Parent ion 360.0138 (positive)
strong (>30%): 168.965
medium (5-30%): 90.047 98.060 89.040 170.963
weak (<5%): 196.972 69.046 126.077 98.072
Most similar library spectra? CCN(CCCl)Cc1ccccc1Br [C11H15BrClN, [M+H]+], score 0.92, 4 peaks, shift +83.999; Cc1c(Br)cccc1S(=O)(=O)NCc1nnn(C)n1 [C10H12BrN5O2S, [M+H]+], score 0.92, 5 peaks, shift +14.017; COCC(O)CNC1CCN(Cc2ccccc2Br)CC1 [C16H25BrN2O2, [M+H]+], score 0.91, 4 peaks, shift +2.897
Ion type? [M+H]+
Best-fit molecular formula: C11H14BrN5O2S
Formula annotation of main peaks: 168.965 C7H6Br+, 90.047 C7H6+, 89.040 C7H5+
Which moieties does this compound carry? sulfonamide; benzene ring; aryl bromide
Canonical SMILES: Cc1ccc(Br)cc1S(=O)(=O)N(C)Cc1nnn(C)n1
Instrument: Bruker timsTOF Pro 2
Collision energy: 40 eV
CCS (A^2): 170.9
